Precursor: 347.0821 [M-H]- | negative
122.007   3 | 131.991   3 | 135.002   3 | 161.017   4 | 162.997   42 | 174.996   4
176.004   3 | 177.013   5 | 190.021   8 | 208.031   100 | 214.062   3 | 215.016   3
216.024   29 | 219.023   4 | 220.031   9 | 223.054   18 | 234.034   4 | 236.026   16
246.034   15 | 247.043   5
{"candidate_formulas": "C15H16N4O4S (+0.4 ppm), C12H14F2N4O6 (+3.6 ppm), C13H21N2O5PS (-4.3 ppm); 107 CHNOPSFCl formulas within 10 ppm", "formula": "C15H16N4O4S", "fragments": "223.054 C10H11N2O2S-; 216.024 C10H6N3OS-; 208.031 C9H8N2O2S-", "smiles": "c1(NC(=O)c2sc3nc(COC)nc(OC)c3c2C)conc1C", "instrument": "Bruker timsTOF Pro 2", "collision_energy": "40 eV", "ccs": "184.2"}
